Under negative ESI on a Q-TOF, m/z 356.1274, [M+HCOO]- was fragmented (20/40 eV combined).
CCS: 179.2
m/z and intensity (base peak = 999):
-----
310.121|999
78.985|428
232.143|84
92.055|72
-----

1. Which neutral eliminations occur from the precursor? CH2O2 (formic acid from the adduct) to 310.121
2. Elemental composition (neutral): C14H21N3O3S
3. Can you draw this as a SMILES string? CS(=O)(=O)N1CCCCC1C(=O)NCCc1cccnc1
